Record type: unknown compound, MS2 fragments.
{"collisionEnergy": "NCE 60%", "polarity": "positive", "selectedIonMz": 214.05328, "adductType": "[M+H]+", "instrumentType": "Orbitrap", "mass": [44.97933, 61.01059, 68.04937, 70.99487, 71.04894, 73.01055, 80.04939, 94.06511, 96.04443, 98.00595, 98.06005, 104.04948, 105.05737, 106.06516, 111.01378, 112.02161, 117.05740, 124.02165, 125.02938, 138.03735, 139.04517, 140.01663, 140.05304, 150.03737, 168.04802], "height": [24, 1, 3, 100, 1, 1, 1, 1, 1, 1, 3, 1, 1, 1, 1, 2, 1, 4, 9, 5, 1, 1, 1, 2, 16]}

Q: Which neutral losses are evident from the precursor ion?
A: CH2O2 (formic acid (or H2O + CO)) to 168.04802
Q: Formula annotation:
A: C9H11NO3S
Q: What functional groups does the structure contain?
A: carboxylic acid; thiazole
Q: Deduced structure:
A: C1COCC1c1nc(CC(=O)O)cs1
